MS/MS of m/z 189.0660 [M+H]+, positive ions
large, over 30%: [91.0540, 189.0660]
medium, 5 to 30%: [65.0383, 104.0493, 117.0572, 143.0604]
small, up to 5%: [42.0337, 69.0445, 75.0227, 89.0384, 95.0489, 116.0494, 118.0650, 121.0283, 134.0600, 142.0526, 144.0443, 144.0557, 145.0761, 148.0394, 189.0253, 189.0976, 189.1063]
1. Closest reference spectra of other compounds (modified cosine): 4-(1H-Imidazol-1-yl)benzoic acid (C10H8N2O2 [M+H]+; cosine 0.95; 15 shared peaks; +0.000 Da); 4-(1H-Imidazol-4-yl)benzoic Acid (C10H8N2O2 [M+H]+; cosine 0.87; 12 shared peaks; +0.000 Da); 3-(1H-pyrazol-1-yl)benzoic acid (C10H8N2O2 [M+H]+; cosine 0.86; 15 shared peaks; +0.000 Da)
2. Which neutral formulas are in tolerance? C10H8N2O2 (+0.8 ppm), C7H12ClF3 (+4.0 ppm), C5H11F3N2S (-4.2 ppm)
3. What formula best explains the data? C10H8N2O2
4. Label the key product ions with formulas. 143.0604 C9H7N2+
5. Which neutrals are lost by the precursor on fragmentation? CH2O2 (formic acid (or H2O + CO)) to 143.0604
6. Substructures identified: carboxylic acid; benzene ring; imidazole
7. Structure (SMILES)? c1nccn1-c1cccc(C(=O)O)c1
8. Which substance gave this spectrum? 3-(1H-imidazol-1-yl)benzoic acid
9. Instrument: Orbitrap ID-X
10. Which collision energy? merged NCE 20/60
